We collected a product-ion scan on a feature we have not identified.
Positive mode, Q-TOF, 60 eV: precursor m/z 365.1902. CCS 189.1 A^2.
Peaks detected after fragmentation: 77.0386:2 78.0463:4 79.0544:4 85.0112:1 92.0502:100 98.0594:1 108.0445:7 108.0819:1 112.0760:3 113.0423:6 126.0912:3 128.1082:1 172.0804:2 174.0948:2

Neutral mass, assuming [M+H]+: 365.1902 - 1.0073 = 364.1829 Da.
Candidate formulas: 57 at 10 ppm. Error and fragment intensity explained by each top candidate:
C12H28N8OS2 +0.5 ppm, 100%
C16H29FN2O4S -0.8 ppm, 100%
C19H28N2O3S +2.4 ppm, 100%
C14H29ClN6OS +4.7 ppm, 100%
C13H29N6O2PS +5.2 ppm, 100%
Fragment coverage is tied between C19H28N2O3S and C12H28N8OS2; the assignment is C19H28N2O3S (+2.4 ppm, RDBE 7).
Reading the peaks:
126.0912 C7H12NO+, loss of C12H17NO2S
108.0445 C6H6NO+, loss of C13H23NO2S
92.0502 C6H6N+, loss of C13H23NO3S
79.0544 C6H7+, loss of C13H22N2O3S
78.0463 C6H6+, loss of C13H23N2O3S
Result: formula C19H28N2O3S, SMILES CCC(C)C(=O)N1CCOC2(CCS(=O)(=Nc3ccccc3)CC2)C1
